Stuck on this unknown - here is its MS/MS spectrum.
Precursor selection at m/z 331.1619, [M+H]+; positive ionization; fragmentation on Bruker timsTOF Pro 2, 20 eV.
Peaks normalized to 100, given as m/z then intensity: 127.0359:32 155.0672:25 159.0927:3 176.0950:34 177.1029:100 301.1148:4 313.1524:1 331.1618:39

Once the [M+H]+ adduct is accounted for, M = 331.1619 - 1.0073 = 330.1546 Da.
44 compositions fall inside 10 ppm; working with C19H20F2N2O (+0.8 ppm; RDBE 10).
Reading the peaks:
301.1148 C17H15F2N2O+, loss of C2H6
177.1029 C10H13N2O+, loss of C9H8F2
176.0950 C10H12N2O+, loss of C9H9F2
155.0672 C9H9F2+, loss of C10H12N2O
127.0359 C7H5F2+, loss of C12H16N2O
Annotation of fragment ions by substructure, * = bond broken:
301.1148 *C(Nc1ccc2c(c1)CCCC(=O)N2)c1cc(F)ccc1F
177.1029 *Nc1ccc2c(c1)CCCC(=O)N2
176.0950 *Nc1ccc2c(c1)CCCC(=O)N2
155.0672 *C(CC)c1cc(F)ccc1F
It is 7-{[1-(2,5-difluorophenyl)propyl]amino}-2,3,4,5-tetrahydro-1H-1-benzazepin-2-one, C19H20F2N2O; SMILES string CCC(Nc1ccc2c(c1)CCCC(=O)N2)c1cc(F)ccc1F.
Exact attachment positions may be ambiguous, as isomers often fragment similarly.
